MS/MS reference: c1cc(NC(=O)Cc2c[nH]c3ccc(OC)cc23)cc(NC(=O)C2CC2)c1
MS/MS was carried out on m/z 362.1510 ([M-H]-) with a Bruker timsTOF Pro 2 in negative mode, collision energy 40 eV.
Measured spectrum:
# minor (≤ 5 %)
117.0350 [C8H5O-] 118.0426 133.0413 [C7H5N2O-] 347.1297 [C20H17N3O3-]
# intermediate (5–30 %)
107.0619 [C6H7N2-] 175.0875 [C10H11N2O-] 201.0670 [C11H9N2O2-]
# dominant (> 30 %)
144.0456 [C9H6NO-] 145.0534 [C9H7NO-]
CCS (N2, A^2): 188.7
